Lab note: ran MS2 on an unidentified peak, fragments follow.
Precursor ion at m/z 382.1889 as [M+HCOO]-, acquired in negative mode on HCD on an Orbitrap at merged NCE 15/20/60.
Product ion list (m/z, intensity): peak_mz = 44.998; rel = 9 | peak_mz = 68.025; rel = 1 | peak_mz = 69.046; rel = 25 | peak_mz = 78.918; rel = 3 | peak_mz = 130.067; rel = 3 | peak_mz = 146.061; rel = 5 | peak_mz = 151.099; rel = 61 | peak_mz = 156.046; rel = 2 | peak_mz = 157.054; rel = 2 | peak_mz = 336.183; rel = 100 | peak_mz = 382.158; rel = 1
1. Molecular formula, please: C19H23N5O
2. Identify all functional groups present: amide, benzene ring, indole, piperidine
3. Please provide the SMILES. c1(C2CCCCN2C(=O)Cc2c[nH]c3ccccc23)nncn1CC
4. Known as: 1-[2-(4-ETHYL-4H-1,2,4-TRIAZOL-3-YL)PIPERIDIN-1-YL]-2-(1H-INDOL-3-YL)ETHAN-1-ONE
